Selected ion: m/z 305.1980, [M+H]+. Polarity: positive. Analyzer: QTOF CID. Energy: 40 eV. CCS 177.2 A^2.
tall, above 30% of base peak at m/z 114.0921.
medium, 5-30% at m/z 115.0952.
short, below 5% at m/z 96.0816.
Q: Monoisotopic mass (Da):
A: 304.1899
Q: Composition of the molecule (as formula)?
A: C16H24N4O2
Q: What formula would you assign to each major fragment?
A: 114.0921 C6H12NO+; 96.0816 C6H10N+
Q: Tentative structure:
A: C1CN(C(=O)CN2CCC(O)CC2)CCN1c1ccccn1
